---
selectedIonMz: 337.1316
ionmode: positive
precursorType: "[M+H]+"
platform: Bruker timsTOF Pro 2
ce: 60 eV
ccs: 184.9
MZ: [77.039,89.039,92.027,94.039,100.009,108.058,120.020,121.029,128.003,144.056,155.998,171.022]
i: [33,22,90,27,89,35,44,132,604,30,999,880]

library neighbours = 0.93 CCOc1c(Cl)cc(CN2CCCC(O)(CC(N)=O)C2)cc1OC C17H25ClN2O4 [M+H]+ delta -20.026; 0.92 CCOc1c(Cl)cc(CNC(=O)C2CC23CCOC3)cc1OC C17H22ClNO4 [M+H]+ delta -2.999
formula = C17H21ClN2O3
fragments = 171.022 C8H8ClO2+; 155.998 C7H5ClO2+; 128.003 C6H5ClO+
diagnostic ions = 77.039 = phenyl
smiles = c1c(CNC(=O)C2(C#N)CCCC2)cc(Cl)c(OCC)c1OC
